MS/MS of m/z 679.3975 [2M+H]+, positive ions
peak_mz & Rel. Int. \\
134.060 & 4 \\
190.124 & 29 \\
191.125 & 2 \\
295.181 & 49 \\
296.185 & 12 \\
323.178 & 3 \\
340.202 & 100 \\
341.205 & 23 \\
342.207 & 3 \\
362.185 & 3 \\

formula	C20H25N3O2
fragments	340.202 C20H26N3O2+, 295.181 C19H23N2O+, 190.124 C12H16NO+
smiles	CCC(C)NC(=O)c1ccc(CNC(C(N)=O)c2ccccc2)cc1
name	N-(butan-2-yl)-4-({[carbamoyl(phenyl)methyl]amino}methyl)benzamide
instrument	Bruker timsTOF Pro 2
collision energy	40 eV
ccs	267.5
